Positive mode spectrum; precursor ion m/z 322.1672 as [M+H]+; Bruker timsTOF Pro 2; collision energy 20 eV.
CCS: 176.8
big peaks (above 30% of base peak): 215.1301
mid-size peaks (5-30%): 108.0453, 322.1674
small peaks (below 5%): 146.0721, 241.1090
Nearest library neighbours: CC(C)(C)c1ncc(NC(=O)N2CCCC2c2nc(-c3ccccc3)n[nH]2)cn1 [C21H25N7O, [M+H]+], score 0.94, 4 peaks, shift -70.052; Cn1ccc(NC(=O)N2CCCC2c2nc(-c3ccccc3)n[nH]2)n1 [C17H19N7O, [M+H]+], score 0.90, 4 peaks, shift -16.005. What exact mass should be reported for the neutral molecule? 321.1590. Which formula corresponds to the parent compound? C18H19N5O. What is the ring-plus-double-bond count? 12. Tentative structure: Cc1[nH]ccc1C(=O)N1CCCC1c1nc(-c2ccccc2)n[nH]1.
